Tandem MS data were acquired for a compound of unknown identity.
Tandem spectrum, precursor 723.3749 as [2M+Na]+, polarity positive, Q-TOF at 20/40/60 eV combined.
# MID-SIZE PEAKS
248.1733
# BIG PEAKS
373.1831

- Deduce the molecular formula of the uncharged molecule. C15H25F3N4O2
- Groups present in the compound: urea, piperidine, trifluoromethyl
- Tentative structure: O=C(NC1CCCCC1)NC1CCN(C(=O)NCC(F)(F)F)CC1
